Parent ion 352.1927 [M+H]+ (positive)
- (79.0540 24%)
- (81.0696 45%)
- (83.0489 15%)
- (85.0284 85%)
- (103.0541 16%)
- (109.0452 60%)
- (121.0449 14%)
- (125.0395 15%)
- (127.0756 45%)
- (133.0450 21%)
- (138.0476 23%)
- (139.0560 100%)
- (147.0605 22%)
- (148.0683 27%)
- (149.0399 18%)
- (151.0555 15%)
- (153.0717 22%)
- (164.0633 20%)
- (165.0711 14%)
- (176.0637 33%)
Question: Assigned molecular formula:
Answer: C19H26FNO4
Question: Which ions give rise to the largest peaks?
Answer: 139.0560 C8H8FO+, 127.0756 C7H11O2+, 109.0452 C7H6F+, 85.0284 C4H5O2+, 81.0696 C6H9+
Question: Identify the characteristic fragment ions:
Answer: 109.0452 = fluorobenzyl
Question: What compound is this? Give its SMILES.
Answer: COc1cccc(C2(NC(=O)CCC3CCCO3)CCOCC2)c1F
Question: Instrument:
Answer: Bruker timsTOF Pro 2
Question: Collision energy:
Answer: 60 eV
Question: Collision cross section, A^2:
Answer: 181.3
